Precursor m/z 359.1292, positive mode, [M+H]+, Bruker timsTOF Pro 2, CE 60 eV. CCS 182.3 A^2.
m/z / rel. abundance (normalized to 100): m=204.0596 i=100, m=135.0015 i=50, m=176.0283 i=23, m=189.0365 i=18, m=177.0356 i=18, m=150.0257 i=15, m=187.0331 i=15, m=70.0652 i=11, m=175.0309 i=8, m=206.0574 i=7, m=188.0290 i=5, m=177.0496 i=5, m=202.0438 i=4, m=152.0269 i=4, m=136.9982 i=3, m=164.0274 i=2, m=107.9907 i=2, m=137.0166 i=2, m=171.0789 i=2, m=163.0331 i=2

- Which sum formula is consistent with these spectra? C16H18N6O2S
- Report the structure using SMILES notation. Cc1noc(C(C)NC(=O)C2CCCN2c2ncnc3sccc23)n1
